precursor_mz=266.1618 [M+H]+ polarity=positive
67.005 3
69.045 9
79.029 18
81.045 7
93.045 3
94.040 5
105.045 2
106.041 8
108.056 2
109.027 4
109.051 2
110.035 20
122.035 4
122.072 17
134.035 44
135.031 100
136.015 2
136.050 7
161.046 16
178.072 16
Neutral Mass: 265.1539
Formula: C12H19N5O2
Rdbe: 6
Smiles: N(CCOC)(CC(C)C)c1nc(=O)c2cn[nH]c2[nH]1
Instrument: Bruker timsTOF Pro 2
Collision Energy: 60 eV
Ccs: 159.9
